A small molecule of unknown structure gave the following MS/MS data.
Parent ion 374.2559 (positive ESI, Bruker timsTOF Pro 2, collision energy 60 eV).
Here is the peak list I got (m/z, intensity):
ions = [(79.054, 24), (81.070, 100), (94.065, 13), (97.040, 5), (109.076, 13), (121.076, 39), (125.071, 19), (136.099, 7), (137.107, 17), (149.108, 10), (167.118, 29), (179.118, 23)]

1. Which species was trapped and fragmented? [M+H]+
2. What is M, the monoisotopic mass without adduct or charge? 373.2478
3. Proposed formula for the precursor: C20H32N5O2+
4. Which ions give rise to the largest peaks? 179.118 C10H15N2O+, 167.118 C9H15N2O+, 137.107 C8H13N2+, 125.071 C6H9N2O+, 121.076 C7H9N2+, 94.065 C6H8N+, 81.070 C6H9+, 79.054 C6H7+
5. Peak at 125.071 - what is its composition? C6H9N2O+
6. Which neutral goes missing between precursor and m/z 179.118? C10H17N3O
7. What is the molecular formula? C20H31N5O2
8. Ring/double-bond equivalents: 8
9. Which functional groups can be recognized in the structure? secondary amine, pyrazole
10. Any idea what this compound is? 4-(3-ethyl-1,2,4-oxadiazol-5-yl)-N-{[(2R,3S)-2-(1-ethyl-1H-pyrazol-5-yl)oxolan-3-yl]methyl}cyclohexan-1-amine
11. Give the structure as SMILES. CCc1noc(C2CCC(NCC3CCOC3c3ccnn3CC)CC2)n1
